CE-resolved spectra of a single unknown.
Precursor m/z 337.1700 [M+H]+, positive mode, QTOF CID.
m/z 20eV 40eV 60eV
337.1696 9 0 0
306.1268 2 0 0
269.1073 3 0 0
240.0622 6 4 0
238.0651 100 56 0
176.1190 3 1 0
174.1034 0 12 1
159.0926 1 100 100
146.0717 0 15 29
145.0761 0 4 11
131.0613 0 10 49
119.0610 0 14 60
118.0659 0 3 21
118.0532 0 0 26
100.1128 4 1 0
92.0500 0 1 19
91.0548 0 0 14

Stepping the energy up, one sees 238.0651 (C10H12N3O2S+) lose its lead to 159.0926 (C10H11N2+).
What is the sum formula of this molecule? C16H24N4O2S
Candidate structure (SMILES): CCn1c(CNS(=O)(=O)N(C)C(C)C2CC2)nc2ccccc21
